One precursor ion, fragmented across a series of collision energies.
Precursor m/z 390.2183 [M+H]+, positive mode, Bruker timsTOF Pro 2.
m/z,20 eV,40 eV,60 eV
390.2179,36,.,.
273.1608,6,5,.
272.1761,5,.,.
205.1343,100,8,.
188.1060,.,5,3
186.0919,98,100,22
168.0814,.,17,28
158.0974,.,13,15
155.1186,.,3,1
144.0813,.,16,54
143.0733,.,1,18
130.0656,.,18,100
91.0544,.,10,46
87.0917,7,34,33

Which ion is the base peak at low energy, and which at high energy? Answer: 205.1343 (C12H17N2O+) and 130.0656 (C9H8N+), respectively.
1. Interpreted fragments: 205.1343 C12H17N2O+; 186.0919 C12H12NO+; 168.0814 C12H10N+; 158.0974 C11H12N+; 144.0813 C10H10N+; 143.0733 C10H9N+; 130.0656 C9H8N+; 91.0544 C7H7+
2. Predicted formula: C24H27N3O2
3. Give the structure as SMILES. C(=O)(CCCc1c[nH]c2ccccc12)N1CCN(C(=O)Cc2ccccc2)CC1
